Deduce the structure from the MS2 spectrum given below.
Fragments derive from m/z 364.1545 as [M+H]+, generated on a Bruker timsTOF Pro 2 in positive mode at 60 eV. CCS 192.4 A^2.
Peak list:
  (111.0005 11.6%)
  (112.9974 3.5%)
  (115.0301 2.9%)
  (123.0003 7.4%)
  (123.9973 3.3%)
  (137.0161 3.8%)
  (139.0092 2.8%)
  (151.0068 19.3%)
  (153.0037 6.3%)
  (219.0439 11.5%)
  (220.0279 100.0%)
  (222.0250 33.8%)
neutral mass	363.1462
precursor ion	C17H23ClN5O2+
formula	C17H22ClN5O2
rdbe	9
smiles	Cc1nn(-c2cccc(Cl)c2)nc1C(=O)NCCCN1CCOCC1
